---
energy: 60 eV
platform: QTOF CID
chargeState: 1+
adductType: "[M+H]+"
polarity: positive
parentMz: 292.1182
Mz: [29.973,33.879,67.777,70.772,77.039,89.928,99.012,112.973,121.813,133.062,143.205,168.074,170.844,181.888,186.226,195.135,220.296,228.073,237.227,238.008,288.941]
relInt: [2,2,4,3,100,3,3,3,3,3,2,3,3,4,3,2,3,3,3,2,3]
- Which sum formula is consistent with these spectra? C15H17NO5
